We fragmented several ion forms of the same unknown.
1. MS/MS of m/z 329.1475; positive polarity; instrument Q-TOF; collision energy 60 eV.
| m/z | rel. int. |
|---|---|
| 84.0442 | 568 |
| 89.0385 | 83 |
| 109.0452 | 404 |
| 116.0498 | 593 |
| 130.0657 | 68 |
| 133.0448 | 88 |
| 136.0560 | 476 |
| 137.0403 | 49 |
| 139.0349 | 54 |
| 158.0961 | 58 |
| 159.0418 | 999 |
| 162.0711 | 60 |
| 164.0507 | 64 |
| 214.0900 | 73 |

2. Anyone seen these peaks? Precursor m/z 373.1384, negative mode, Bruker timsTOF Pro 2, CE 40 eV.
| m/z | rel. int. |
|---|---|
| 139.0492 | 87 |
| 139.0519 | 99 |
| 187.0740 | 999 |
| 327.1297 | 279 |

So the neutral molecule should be 328.1402 from 329.1475 as [M+H]+; 328.1402 from 373.1384 as [M+HCOO]-.
Question: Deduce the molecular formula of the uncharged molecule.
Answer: C16H19F3N2O2
Question: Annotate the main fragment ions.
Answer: from the [M+HCOO]- precursor, 327.1297 C16H18F3N2O2-, 187.0740 C10H10F3-
Question: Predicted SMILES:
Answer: CC(C)(CNC(=O)C1CCC(=O)N1)c1cccc(C(F)(F)F)c1
